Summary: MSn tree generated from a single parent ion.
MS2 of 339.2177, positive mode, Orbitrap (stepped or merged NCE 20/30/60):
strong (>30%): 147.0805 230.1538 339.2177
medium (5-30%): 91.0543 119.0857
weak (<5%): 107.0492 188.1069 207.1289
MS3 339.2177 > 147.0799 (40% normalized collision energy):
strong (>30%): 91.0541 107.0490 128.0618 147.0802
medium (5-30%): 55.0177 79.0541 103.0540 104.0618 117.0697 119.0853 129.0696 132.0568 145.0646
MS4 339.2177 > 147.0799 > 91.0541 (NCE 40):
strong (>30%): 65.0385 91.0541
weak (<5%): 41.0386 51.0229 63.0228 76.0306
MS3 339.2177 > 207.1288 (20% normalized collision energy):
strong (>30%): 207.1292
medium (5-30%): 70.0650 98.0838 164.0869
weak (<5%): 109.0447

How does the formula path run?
C20H27N4O+ -(C10H16N4)-> C10H11O+ -(C3H4O)-> C7H7+
In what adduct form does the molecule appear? [M+H]+. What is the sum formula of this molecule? C20H26N4O. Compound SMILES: CN(c1ccncn1)C1CCN(CCc2ccc3c(c2)CCO3)CC1.
